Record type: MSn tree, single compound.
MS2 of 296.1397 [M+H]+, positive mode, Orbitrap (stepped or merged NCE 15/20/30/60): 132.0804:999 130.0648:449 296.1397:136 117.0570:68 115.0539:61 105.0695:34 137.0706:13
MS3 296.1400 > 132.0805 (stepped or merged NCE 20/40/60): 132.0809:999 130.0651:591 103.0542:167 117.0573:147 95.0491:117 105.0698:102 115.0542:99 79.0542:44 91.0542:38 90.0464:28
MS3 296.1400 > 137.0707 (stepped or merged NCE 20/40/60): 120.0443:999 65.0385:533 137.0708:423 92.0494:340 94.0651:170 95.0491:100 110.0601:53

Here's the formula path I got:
C17H18N3O2+ -(C8H8N2O2)-> C9H10N+
C17H18N3O2+ -(C10H9NO)-> C7H9N2O+
{"formula": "C17H17N3O2", "smiles": "NC(=O)c1ccc(NC(=O)C2Cc3ccccc3CN2)cc1"}
